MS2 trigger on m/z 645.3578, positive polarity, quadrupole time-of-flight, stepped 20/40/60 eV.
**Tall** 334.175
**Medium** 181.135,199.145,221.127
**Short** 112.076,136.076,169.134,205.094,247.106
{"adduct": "[2M+Na]+", "formula": "C15H25N3O4", "fragments": "334.175 C15H25N3NaO4+, 221.127 C10H18N2NaO2+, 181.135 C10H17N2O+", "smiles": "COCc1cc(CN2CCCC(O)(CC(=O)N(C)C)C2)no1"}
